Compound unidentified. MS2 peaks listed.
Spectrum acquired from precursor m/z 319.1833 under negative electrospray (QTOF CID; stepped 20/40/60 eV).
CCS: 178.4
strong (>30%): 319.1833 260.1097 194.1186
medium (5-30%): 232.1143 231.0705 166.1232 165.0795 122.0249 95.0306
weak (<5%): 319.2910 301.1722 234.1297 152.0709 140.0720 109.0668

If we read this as [M-H]-, the neutral should be 319.1833 + 1.0073 = 320.1906 Da.
18 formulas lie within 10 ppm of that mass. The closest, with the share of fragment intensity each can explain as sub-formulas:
C11H25FN8S -0.4 ppm, 81%
C18H25FN2O2 +1.8 ppm, 100%
C8H23F3N8O2 +3.0 ppm, 80%
C13H26ClFN6 +4.5 ppm, 86%
Fragment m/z 301.1722 (C18H22FN2O-) is derivable from C18H25FN2O2 only; C13H26ClFN6 lacks the atoms for it.
C18H25FN2O2 is favoured by the fragmentation data (+1.8 ppm; RDBE 7).
MS2 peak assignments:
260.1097 C15H15FNO2-, loss of C3H9N
194.1186 C11H16NO2-, loss of C7H8FN
166.1232 C10H16NO-, loss of C8H8FNO
165.0795 C9H11NO2-, loss of C9H13FN
95.0306 C6H4F-, loss of C12H20N2O2
Explained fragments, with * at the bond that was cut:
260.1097 *C(=O)CC1(C(=O)NCc2ccc(F)cc2)CCCC1
194.1186 *C(=O)C1(CC(=O)NC(C)C)CCCC1
166.1232 *C1(CC(=O)NC(C)C)CCCC1
165.0795 *CNC(=O)C1(CC(*)=O)CCCC1
Our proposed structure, CC(C)NC(=O)CC1(C(=O)NCc2ccc(F)cc2)CCCC1, matches the formula C18H25FN2O2.
